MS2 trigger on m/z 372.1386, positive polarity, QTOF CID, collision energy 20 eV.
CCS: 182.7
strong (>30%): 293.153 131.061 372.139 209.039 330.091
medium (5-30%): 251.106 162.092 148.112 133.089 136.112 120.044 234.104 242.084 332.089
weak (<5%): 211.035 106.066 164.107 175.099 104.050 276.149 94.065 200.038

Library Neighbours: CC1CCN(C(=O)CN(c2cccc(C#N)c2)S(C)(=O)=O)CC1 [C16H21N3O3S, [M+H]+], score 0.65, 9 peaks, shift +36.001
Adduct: [M+H]+
Neutral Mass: 371.1304
Formula: C19H21N3O3S
Fragments: 330.091 C16H16N3O3S+; 293.153 C18H19N3O+; 131.061 C8H7N2+
Rdbe: 11
Name: 2-[N-(3-cyanophenyl)methanesulfonamido]-N-phenyl-N-(propan-2-yl)acetamide
Smiles: CC(C)N(C(=O)CN(c1cccc(C#N)c1)S(C)(=O)=O)c1ccccc1
